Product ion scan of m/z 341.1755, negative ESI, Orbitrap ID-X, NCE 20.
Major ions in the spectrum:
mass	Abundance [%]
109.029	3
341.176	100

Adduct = [M-H]-
Neutral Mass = 342.1831
Formula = C21H26O4
Fragments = 109.029 C6H5O2-
Np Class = Polyketides > Aromatic polyketides
Name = Malabaricone B
Smiles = O=C(CCCCCCCCc1ccc(O)cc1)c1c(O)cccc1O
Reported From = Myristica malabarica, Myristica fragrans and others
